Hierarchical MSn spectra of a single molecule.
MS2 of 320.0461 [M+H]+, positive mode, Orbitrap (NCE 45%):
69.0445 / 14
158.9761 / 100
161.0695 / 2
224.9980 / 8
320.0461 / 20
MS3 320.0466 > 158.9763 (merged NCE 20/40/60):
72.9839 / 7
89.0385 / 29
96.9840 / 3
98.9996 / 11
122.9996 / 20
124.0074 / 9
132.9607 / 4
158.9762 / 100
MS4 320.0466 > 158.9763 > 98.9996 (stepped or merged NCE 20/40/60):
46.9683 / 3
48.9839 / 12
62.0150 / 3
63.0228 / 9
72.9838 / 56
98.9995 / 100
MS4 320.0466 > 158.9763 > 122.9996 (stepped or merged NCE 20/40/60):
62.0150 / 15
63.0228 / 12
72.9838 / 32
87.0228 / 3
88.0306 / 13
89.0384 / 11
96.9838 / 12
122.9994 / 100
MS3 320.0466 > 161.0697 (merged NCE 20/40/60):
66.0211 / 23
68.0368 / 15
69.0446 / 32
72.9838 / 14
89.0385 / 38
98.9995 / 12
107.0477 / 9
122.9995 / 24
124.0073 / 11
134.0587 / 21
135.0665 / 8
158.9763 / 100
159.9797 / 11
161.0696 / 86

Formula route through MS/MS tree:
C14H12Cl2N5+ -(C7H7N5)-> C7H5Cl2+ -(C2HCl)-> C5H4Cl+
C14H12Cl2N5+ -(C7H7N5)-> C7H5Cl2+ -(ClH)-> C7H4Cl+
C14H12Cl2N5+ -(C7H5Cl2)-> C7H7N5+
{"formula": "C14H11Cl2N5", "smiles": "Clc1ccc(CNc2cc(-n3ccnc3)ncn2)c(Cl)c1"}
